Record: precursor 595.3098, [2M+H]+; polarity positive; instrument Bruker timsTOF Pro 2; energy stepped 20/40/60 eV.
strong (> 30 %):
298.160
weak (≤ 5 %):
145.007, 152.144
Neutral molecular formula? C14H23N3O2S
Proposed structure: C12(CCCCC1)CCN(S(=O)(=O)c1cn(C)cn1)CC2
